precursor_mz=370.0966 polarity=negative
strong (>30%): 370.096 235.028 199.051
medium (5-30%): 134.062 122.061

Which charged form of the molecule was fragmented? [M-H]-. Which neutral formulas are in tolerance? C19H18ClN3O3 (+0.6 ppm), C14H19Cl2N7O (+2.9 ppm), C8H21Cl2F2N7O3 (-3.3 ppm), C12H12F3N9O2 (-7.4 ppm), C9H21ClF3N5O3S (+8.9 ppm); 113 CHNOPSFCl formulas within 10 ppm. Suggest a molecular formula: C19H18ClN3O3. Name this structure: 3-(2-chlorophenyl)-N-[(4,6-dimethyl-2-oxo-1,2-dihydropyridin-3-yl)methyl]-5-methyl-1,2-oxazole-4-carboxamide. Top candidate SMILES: Cc1cc(C)c(CNC(=O)c2c(-c3ccccc3Cl)noc2C)c(=O)[nH]1. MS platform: Bruker timsTOF Pro 2. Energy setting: 20 eV. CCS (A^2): 184.3.
